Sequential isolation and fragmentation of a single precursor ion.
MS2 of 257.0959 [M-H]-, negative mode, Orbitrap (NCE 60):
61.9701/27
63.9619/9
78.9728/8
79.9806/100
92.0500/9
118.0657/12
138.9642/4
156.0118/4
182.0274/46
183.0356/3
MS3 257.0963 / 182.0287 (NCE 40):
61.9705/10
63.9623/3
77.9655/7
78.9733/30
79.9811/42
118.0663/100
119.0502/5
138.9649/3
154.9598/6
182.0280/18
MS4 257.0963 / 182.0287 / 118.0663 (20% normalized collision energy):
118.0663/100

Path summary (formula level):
C11H17N2O3S-, minus C3H9NO gives C8H8NO2S-, minus O2S gives C8H8N-
1. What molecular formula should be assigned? C11H18N2O3S
2. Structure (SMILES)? CC(O)CNC(C)c1cccc(S(N)(=O)=O)c1
3. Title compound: 3-[1-(2-hydroxypropylamino)ethyl]benzenesulfonamide
